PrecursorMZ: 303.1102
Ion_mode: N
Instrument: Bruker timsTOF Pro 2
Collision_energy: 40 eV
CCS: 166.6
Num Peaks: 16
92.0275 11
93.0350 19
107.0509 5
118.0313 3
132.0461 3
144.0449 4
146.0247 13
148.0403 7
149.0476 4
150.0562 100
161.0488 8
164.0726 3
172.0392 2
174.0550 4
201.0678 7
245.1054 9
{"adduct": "[M-H]-", "formula": "C14H16N4O4", "precursor_ion": "C14H15N4O4-", "smiles": "CN(Cc1cn(C)nn1)C(=O)c1cccc(OCC(=O)O)c1"}
